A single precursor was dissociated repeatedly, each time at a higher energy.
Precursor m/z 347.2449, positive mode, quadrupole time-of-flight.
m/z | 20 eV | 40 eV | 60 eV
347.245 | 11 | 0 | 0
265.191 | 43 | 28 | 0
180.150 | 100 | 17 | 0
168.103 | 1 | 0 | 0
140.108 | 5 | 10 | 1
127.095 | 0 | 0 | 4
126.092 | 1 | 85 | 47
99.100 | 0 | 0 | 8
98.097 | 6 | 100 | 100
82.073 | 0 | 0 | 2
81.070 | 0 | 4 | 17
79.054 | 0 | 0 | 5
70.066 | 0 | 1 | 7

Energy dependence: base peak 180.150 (C10H18N3+) at low CE -> 98.097 (C6H12N+) at high CE.
Precursor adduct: [M+H]+
Write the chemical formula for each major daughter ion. 265.191 C15H25N2O2+; 180.150 C10H18N3+; 140.108 C8H14NO+; 126.092 C7H12NO+; 98.097 C6H12N+; 81.070 C6H9+
Which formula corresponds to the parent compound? C19H30N4O2
Tentative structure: CC(=O)NC(C(=O)N1CCCCC1Cn1cc(C)cn1)C1CCCC1
